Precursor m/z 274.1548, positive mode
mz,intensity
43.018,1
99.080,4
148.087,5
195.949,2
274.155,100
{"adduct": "[M+H]+", "neutral_mass": "273.1477", "candidate_formulas": "C15H19N3O2 (-0.7 ppm), C8H19N9S (-3.3 ppm), C10H19F4N3O (+4.0 ppm), C10H22F3N3S (-4.1 ppm); 9 CHNOPSFCl formulas within 5 ppm", "formula": "C15H19N3O2", "smiles": "Cc1cc(NC(=O)C2OC(C)CC2C)cc2[nH]ncc12", "instrument": "Orbitrap ID-X", "collision_energy": "NCE 20%"}
